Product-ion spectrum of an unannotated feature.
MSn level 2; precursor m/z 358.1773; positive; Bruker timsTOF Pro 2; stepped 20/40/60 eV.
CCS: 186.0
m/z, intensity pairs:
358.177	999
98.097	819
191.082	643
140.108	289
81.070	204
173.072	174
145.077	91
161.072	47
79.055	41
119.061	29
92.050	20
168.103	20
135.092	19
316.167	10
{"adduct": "[M+H]+", "formula": "C19H23N3O4", "smiles": "CC(=O)NC(C(=O)OCc1cc(=O)n2cc(C)ccc2n1)C1CCCC1"}
